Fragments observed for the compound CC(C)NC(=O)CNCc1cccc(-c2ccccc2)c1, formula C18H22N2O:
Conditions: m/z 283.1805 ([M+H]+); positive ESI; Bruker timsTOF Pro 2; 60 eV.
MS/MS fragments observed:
picco 115.055: 7.1; picco 128.062: 11.9; picco 141.070: 9.3
picco 151.055: 7.5; picco 152.063: 78.3; picco 164.062: 2.9
picco 165.070: 100.0; picco 167.085: 15.6
Collision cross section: 179.1
